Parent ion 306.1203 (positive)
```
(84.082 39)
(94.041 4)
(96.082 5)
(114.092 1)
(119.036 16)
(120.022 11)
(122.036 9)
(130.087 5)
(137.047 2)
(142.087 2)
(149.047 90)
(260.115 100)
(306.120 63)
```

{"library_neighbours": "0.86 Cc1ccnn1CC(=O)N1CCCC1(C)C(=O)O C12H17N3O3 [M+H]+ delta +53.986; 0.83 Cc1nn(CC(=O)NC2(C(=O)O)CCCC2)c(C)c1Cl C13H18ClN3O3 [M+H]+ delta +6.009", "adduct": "[M+H]+", "candidate_formulas": "C13H15N5O4 (+2.0 ppm), C11H17F2N5OS (+2.7 ppm), C13H15F4N3O (-6.9 ppm), C13H16ClN7 (-8.3 ppm), C10H19N5O4S (-9.0 ppm); 36 CHNOPSFCl formulas within 10 ppm", "formula": "C13H15N5O4", "smiles": "CC1CCC(C(=O)O)N1C(=O)Cn1[nH]cc2c(=O)ncnc1-2", "instrument": "Bruker timsTOF Pro 2", "collision_energy": "20/40/60 eV combined", "ccs": "170.1"}
